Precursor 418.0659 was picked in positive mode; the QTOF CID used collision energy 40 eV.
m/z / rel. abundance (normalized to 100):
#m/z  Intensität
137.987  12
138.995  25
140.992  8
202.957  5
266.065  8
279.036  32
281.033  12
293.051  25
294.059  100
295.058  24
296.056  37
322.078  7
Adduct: [M+H]+
Neutral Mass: 417.0584
Precursor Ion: C16H21ClN3O4S2+
Fragments: 295.058 C13H15N2O2S2+, 293.051 C14H14ClN2OS+, 279.036 C13H12ClN2OS+, 138.995 C7H4ClO+
Formula: C16H20ClN3O4S2
Rdbe: 8
Groups: amide, sulfonamide, benzene ring, thiazole, aryl chloride
Smiles: CON(C)S(=O)(=O)c1cc(C(=O)Nc2nc(C(C)(C)C)cs2)ccc1Cl
